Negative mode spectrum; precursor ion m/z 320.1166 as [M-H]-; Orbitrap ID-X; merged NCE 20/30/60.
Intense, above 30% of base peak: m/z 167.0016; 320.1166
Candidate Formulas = C13H24Cl2F3N (+0.3 ppm), C15H20N3O3P (-1.1 ppm), C10H21F2NO8 (+1.1 ppm), C16H20ClN3O2 (-1.6 ppm), C17H15N5O2 (+4.1 ppm); 22 CHNOPSFCl formulas within 5 ppm
Formula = C16H20ClN3O2
Smiles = CC(C)(C)NC(=O)C1CCN(c2nc3ccc(Cl)cc3o2)C1
Name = N-tert-butyl-1-(6-chloro-1,3-benzoxazol-2-yl)pyrrolidine-3-carboxamide
